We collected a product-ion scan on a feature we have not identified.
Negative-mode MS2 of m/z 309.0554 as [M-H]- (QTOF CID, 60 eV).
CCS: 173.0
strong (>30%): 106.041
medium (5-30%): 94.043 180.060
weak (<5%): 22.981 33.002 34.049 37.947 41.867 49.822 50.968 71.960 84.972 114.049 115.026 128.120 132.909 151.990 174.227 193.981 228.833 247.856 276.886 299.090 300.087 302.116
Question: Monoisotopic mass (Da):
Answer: 310.0633
Question: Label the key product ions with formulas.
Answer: 180.060 C10H11ClN-; 106.041 C5H4N3-
Question: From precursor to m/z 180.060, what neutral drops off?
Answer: C3FN3O2
Question: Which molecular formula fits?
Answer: C13H12ClFN4O2
Question: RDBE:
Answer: 9
Question: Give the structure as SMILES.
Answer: O=C(NC1CCOC1c1ncn[nH]1)c1cccc(Cl)c1F
